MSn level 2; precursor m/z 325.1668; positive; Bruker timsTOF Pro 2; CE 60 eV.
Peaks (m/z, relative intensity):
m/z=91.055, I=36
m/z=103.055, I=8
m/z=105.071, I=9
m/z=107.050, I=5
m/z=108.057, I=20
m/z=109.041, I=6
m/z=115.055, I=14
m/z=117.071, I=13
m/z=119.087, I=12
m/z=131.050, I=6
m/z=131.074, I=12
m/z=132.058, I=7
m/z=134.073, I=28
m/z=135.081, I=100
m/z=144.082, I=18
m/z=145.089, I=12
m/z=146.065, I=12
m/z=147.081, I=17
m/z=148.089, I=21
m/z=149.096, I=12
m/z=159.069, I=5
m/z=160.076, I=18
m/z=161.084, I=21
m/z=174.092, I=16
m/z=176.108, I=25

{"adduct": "[M+H]+", "neutral_mass": "324.1586", "precursor_ion": "C18H21N4O2+", "fragments": "176.108 C11H14NO+; 161.084 C8H9N4+; 135.081 C9H11O+; 134.073 C7H8N3+; 91.055 C7H7+", "diagnostic_ions": "91.055 = benzyl/tropylium", "formula": "C18H20N4O2", "rdbe": "11", "smiles": "COc1ccc2c(c1)CN(Cc1cc(-c3cnn(C)c3)no1)CC2", "name": "7-methoxy-2-{[3-(1-methyl-1H-pyrazol-4-yl)-1,2-oxazol-5-yl]methyl}-1,2,3,4-tetrahydroisoquinoline"}
